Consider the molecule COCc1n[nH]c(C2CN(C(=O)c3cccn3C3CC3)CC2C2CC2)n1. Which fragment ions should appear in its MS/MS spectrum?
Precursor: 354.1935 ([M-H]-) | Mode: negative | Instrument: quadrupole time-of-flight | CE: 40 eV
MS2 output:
132.082 4
146.073 3 C8H8N3-
160.088 7 C9H10N3-
162.103 9 C9H12N3-
189.115 7 C10H13N4-
192.114 37 C10H14N3O-
221.141 18 C11H17N4O-
229.147 4
322.167 4 C18H20N5O-
323.175 3 C18H21N5O-
324.183 4 C18H22N5O-
354.193 100 C19H24N5O2-
